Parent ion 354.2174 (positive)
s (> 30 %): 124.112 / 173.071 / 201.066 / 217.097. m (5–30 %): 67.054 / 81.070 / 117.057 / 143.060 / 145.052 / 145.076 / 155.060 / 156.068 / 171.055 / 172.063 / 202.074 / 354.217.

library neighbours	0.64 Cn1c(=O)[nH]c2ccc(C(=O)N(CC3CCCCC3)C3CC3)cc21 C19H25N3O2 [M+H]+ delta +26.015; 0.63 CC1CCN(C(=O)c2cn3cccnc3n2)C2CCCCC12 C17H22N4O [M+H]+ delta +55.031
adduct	[M+H]+
neutral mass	353.2103
formula	C21H27N3O2
rdbe	10
smiles	COc1cc2nccc(N3CC(N4CC5CCCC5C4)C3)c2cc1OC
name	6,7-dimethoxy-4-(3-{octahydrocyclopenta[c]pyrrol-2-yl}azetidin-1-yl)quinoline
instrument	Orbitrap ID-X, MSn scans merged into one pseudo-MS2
collision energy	stepped or merged NCE 20/40/45/60
